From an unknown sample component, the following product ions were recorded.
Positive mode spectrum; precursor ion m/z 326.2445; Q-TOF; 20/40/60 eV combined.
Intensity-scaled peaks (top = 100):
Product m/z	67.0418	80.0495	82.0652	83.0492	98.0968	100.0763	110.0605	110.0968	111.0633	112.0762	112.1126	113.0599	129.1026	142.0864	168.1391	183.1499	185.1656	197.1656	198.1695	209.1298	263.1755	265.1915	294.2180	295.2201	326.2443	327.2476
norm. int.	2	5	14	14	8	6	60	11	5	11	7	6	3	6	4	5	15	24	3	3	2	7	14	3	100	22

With [M+H]+ as the ion type, we get M = 326.2445 - 1.0073 = 325.2372.
My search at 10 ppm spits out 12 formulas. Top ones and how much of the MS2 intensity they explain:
C10H31N9OS 0.0 ppm, 24%
C17H31N3O3 +2.1 ppm, 86%
C11H32N7O2P +5.3 ppm, 25%
C17H31N3O3 (+2.1 ppm, RDBE 4) gives the best fit to the product ions.
Sub-formulas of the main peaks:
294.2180 C16H28N3O2+, loss of methanol (CH4O)
197.1656 C11H21N2O+, loss of C6H11NO2
185.1656 C10H21N2O+, loss of C7H11NO2
112.0762 C6H10NO+, loss of C11H22N2O2
110.0968 C7H12N+, loss of C10H20N2O3
110.0605 C6H8NO+, loss of C11H24N2O2
98.0968 C6H12N+, loss of C11H20N2O3
83.0492 C5H7O+, loss of C12H25N3O2
82.0652 C5H8N+, loss of C12H24N2O3
Structural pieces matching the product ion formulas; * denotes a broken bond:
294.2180 *CC1(C(=O)N2CC(CC)C(N3CCOCC3)C2)CCNC1
197.1656 *C1CN(C(=O)C2(*)CCNC2)CC1CC
185.1656 *N1CC(CC)C(N2CCOCC2)C1
112.0762 *C1(COC)CCNC1
The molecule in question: 4-{4-ethyl-1-[3-(methoxymethyl)pyrrolidine-3-carbonyl]pyrrolidin-3-yl}morpholine (C17H31N3O3), SMILES CCC1CN(C(=O)C2(COC)CCNC2)CC1N1CCOCC1.
